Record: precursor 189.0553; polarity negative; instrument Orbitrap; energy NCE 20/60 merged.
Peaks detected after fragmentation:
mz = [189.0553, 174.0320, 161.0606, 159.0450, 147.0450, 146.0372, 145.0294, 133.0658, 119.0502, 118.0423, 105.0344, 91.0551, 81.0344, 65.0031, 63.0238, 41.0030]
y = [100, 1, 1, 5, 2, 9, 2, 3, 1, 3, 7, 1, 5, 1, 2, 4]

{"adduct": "[M-H]-", "formula": "C11H10O3", "groups": "phenol; benzene ring", "name": "7-Hydroxy-3,5-dimethyl-1H-isochromen-1-one", "smiles": "Oc1cc(C)c2cc(C)oc(=O)c2c1"}
